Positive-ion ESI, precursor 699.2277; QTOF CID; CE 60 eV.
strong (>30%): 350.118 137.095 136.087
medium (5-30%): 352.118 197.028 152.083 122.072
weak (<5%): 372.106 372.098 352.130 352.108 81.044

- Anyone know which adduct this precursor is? [2M+H]+
- If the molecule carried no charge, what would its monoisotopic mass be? 349.1096
- What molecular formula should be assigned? C16H19N3O4S
- Label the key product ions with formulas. 136.087 C7H10N3+; 122.072 C6H8N3+
- In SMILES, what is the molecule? Cn1c(CS(=O)(=O)c2ccc3c(c2)OCCCO3)nnc1C1CC1
